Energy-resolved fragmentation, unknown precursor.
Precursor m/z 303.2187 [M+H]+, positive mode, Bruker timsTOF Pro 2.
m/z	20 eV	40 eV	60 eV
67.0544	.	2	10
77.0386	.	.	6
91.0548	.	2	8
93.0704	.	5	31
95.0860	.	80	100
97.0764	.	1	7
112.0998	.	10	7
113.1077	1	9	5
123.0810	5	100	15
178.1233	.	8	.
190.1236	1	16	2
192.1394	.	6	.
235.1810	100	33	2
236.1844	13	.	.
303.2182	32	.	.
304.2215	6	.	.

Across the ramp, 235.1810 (C14H23N2O+) is the base peak at the low end and 95.0860 (C7H11+) at the high end.
Determine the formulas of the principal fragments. 235.1810 C14H23N2O+, 190.1236 C12H16NO+, 123.0810 C8H11O+, 112.0998 C6H12N2+, 95.0860 C7H11+, 93.0704 C7H9+
Molecular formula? C17H26N4O
Canonical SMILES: CCN1CCN(C(=O)C2=CCCCCC2)CC1c1ncc[nH]1
